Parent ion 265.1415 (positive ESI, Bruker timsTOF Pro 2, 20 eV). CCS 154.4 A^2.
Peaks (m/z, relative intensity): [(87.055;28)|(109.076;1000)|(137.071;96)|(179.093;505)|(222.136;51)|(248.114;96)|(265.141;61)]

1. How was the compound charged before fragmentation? [M+H]+
2. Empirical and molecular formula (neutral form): C11H16N6O2
3. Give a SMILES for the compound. Cc1cc(C)n(Cc2nc(C(C)NC(N)=O)no2)n1
